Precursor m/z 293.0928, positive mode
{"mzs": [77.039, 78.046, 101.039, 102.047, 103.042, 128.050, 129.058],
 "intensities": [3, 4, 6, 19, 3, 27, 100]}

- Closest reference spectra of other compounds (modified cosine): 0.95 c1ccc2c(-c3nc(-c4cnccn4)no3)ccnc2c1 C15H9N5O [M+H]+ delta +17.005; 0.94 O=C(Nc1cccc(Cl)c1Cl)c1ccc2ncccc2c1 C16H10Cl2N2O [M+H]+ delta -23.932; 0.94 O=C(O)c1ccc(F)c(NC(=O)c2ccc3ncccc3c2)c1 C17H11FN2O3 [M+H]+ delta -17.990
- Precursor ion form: [M+H]+
- Best-fit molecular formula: C17H12N2O3
- Assign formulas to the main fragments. 129.058 C9H7N+; 128.050 C9H6N+; 78.046 C6H6+
- Top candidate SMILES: O=C(O)c1ccc(NC(=O)c2ccc3ncccc3c2)cc1
- Instrument: Bruker timsTOF Pro 2
- Which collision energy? 60 eV
- CCS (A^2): 177.3
